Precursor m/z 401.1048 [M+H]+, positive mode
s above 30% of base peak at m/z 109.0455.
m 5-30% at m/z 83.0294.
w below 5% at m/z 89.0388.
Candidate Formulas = C19H17ClF4N2O (+2.4 ppm), C10H22ClN8O3PS (+3.4 ppm), C15H18F2N6OS2 (+5.9 ppm), C12H17ClN10O2S (+7.5 ppm), C13H25ClN4O4S2 (-7.6 ppm); 206 CHNOPSFCl formulas within 10 ppm
Formula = C19H17ClF4N2O
Groups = amide, tertiary amine, benzene ring, trifluoromethyl, aryl fluoride, aryl chloride
Smiles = O=C(CN(Cc1ccccc1F)C1CC1)Nc1c(Cl)cccc1C(F)(F)F
Instrument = Bruker timsTOF Pro 2
Collision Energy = 60 eV
Ccs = 178.6
